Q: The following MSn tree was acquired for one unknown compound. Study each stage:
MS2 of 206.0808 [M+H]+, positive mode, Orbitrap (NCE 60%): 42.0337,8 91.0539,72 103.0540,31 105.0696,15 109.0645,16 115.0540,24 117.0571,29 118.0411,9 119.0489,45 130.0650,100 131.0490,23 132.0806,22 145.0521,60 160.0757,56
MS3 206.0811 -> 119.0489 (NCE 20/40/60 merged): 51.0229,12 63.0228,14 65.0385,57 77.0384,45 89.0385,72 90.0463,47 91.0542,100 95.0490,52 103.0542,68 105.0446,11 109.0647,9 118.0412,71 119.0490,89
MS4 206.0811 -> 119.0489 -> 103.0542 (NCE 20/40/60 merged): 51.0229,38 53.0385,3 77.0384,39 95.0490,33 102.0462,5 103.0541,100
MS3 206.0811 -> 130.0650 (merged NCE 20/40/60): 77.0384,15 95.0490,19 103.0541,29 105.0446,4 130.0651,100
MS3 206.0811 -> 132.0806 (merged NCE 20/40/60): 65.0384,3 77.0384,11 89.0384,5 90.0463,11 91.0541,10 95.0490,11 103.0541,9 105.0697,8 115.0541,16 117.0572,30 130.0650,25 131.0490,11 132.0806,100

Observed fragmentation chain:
C11H12NO3+ -(C3H5NO2)-> C8H7O+ -(O)-> C8H7+
C11H12NO3+ -(C2H4O3)-> C9H8N+
C11H12NO3+ -(C2H2O3)-> C9H10N+
1. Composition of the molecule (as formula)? C11H11NO3
2. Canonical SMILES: O=C(O)CN1CCc2ccccc2C1=O
